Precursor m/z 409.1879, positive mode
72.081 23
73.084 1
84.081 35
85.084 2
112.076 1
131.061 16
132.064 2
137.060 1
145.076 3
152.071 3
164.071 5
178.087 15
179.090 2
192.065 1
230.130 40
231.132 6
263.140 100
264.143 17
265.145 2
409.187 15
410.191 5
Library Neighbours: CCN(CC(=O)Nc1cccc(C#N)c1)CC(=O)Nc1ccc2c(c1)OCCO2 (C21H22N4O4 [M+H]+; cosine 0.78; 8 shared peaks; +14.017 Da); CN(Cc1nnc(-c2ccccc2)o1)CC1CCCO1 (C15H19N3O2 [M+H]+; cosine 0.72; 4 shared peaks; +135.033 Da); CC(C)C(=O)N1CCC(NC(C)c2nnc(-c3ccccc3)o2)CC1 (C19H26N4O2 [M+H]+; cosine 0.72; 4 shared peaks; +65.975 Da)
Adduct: [M+H]+
Candidate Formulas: C22H24N4O4 (+2.1 ppm), C12H22F2N10O4 (+3.1 ppm), C21H35Cl2FS (-3.5 ppm), C20H24N8S (-9.4 ppm); 126 CHNOPSFCl formulas within 10 ppm
Formula: C22H24N4O4
Fragments: 263.140 C14H19N2O3+; 230.130 C13H16N3O+; 84.081 C5H10N+
Smiles: CCN(CC(=O)Nc1ccc2c(c1)OCCO2)C(C)C(=O)Nc1ccc(C#N)cc1
Name: N-(4-cyanophenyl)-2-({[(2,3-dihydro-1,4-benzodioxin-6-yl)carbamoyl]methyl}(ethyl)amino)propanamide
Instrument: Bruker timsTOF Pro 2
Collision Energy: 20/40/60 eV combined
Ccs: 210.0
